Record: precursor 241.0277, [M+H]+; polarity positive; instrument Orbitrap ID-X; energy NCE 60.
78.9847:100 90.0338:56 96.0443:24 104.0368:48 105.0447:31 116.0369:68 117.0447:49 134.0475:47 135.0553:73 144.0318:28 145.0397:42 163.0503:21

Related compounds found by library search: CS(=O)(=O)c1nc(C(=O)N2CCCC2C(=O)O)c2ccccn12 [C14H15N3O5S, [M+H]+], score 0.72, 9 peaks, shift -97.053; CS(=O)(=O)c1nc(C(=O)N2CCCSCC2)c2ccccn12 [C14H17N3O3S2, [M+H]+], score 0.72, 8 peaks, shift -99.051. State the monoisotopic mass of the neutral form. 240.0205. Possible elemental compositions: C9H8N2O4S (-0.2 ppm), C12H5ClN4 (+0.6 ppm), C8H10ClFO5 (+1.4 ppm), C9H14ClFS2 (-2.2 ppm), C6H6F2N2O6 (+4.3 ppm); 13 CHNOPSFCl formulas within 5 ppm. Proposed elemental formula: C9H8N2O4S. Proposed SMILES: CS(=O)(=O)c1nc(C(=O)O)c2ccccn12. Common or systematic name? 3-methanesulfonylimidazo[1,5-a]pyridine-1-carboxylic acid.
